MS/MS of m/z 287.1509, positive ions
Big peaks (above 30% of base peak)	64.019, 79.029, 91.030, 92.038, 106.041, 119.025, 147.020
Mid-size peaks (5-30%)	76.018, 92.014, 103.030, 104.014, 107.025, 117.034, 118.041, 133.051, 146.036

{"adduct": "[M+H]+", "formula": "C15H18N4O2", "fragments": "119.025 C6H3N2O+; 92.038 C5H4N2+; 92.014 C5H2NO+; 91.030 C5H3N2+; 79.029 C4H3N2+", "groups": "pyridine", "smiles": "CCC(C)c1nnc(-c2cnc3onc(C(C)C)c3c2)o1", "instrument": "Bruker timsTOF Pro 2", "collision_energy": "60 eV", "ccs": "175.3"}
